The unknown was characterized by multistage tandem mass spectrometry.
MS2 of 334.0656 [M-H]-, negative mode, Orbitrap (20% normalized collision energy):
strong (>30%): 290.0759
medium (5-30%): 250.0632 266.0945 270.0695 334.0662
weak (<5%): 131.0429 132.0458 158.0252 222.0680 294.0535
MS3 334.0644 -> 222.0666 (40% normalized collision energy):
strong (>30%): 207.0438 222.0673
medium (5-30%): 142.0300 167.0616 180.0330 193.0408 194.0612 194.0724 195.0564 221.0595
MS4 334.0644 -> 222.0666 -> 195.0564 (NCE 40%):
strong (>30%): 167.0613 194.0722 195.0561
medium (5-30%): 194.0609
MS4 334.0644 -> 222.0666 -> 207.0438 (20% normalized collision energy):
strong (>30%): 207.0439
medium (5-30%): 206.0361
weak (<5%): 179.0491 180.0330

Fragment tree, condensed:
C15H10F2N3O4- -(C2H2F2O3)-> C13H8N3O- -(CHN)-> C12H7N2O-
C15H10F2N3O4- -(C2H2F2O3)-> C13H8N3O- -(CH3)-> C12H5N3O-
1. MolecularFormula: C15H11F2N3O4
2. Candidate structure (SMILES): Cn1ncc(C(=O)Nc2ccc3oc(C(=O)O)cc3c2)c1C(F)F
